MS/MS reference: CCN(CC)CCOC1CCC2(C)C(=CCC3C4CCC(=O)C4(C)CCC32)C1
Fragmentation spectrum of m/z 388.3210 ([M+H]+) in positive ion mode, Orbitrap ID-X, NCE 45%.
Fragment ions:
Mass;Int.;Ion
95.085;39.5;C7H11+
97.065;68.9;C6H9O+
100.112;100.0;C6H14N+
119.085;34.3;C9H11+
135.117;32.4;C10H15+
145.101;35.0;C11H13+
147.117;51.3;C11H15+
159.117;45.8;C12H15+
161.133;41.3;C12H17+
171.117;38.6;C13H15+
175.149;32.8;C13H19+
253.196;68.2;C19H25+
